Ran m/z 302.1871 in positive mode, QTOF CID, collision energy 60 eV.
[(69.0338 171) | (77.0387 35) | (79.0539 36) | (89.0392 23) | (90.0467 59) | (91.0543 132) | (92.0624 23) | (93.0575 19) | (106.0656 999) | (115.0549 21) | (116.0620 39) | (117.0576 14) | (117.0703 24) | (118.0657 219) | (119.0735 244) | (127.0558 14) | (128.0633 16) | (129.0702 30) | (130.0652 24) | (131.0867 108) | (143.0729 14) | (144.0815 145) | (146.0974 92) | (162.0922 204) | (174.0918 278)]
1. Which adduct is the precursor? [M+H]+
2. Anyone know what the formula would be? C17H23N3O2
3. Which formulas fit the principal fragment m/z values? 174.0918 C11H12NO+, 162.0922 C10H12NO+, 144.0815 C10H10N+, 119.0735 C8H9N+, 118.0657 C8H8N+, 106.0656 C7H8N+, 91.0543 C7H7+, 69.0338 C4H5O+
4. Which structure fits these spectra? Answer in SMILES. O=C(NCc1ccc(N2CCCC2=O)cc1)NC1CCCC1
